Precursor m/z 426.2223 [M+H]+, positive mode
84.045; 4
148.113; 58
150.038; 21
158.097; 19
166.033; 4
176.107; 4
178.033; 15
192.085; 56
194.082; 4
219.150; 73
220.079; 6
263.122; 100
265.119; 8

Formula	C24H31N3O2S
Fragments	263.122 C14H19N2OS+, 219.150 C13H19N2O+, 192.085 C11H14NS+, 150.038 C8H8NS+, 148.113 C10H14N+
Smiles	Cc1cc(C)c(NC(=O)CN(C)CC(=O)N2CCC(C)Sc3ccccc32)c(C)c1
Instrument	Bruker timsTOF Pro 2
Collision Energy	40 eV
Ccs	203.1
